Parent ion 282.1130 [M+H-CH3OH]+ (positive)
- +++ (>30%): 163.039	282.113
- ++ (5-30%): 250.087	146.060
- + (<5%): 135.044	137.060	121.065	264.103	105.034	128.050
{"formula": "C18H19NO4", "precursor_ion": "C17H16NO3+", "fragments": "250.087 C16H12NO2+, 163.039 C9H7O3+, 146.060 C9H8NO+", "smiles": "COC(=O)c1cccc(C(=O)Nc2cccc(C(C)OC)c2)c1", "name": "methyl 3-{[3-(1-methoxyethyl)phenyl]carbamoyl}benzoate", "instrument": "Bruker timsTOF Pro 2", "collision_energy": "20 eV", "ccs": "171.3"}
